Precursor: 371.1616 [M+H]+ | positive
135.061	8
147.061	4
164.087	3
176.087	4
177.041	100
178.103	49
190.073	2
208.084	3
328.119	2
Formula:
C18H19FN6O2
Total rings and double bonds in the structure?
12
Structure, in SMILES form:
CN1CCC(NC(=O)c2nn(C)c3c(=O)[nH]cnc23)C1c1ccc(F)cc1
Which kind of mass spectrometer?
Bruker timsTOF Pro 2
Energy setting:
40 eV
Collision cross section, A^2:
191.1
